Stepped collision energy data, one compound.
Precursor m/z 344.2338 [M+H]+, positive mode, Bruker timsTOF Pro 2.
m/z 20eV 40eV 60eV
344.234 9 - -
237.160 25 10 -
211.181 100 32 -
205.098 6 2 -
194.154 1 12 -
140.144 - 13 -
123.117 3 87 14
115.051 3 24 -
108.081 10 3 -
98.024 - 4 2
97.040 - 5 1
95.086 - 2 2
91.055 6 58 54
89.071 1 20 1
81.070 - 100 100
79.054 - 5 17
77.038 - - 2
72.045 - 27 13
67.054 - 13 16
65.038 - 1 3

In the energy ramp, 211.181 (C12H23N2O+) starts as the base peak and 81.070 (C6H9+) ends as it.
Formula	C20H29N3O2
Smiles	CC(NC(=O)CCNC(=O)NCc1ccccc1)C1CC2CCC1C2
